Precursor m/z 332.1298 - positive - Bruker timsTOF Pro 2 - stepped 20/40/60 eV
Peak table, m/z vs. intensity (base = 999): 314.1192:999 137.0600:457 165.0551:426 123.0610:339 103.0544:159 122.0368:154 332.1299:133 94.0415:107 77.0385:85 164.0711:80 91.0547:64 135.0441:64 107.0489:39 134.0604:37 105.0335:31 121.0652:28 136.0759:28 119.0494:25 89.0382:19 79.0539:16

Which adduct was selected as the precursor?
[M+H]+
Neutral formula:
C18H18FNO4
Candidate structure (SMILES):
COc1cc(CNC(=O)C(C)c2ccccc2F)ccc1C(=O)O
